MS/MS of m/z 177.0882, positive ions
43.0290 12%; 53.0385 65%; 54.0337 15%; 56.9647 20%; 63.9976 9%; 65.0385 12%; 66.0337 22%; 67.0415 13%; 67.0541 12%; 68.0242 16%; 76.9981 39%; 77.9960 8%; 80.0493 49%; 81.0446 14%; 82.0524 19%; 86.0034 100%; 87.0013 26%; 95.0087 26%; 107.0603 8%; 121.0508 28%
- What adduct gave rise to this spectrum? [M+H]+
- Which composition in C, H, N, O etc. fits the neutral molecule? C7H8N6
- Composition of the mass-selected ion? C7H9N6+
- Assigned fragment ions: 107.0603 C6H7N2+; 82.0524 C4H6N2+; 81.0446 C4H5N2+
- Compound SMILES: n1[nH]c2c(c1-c1nn[nH]n1)CCC2
- MS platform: Orbitrap ID-X
- CE: NCE 60%
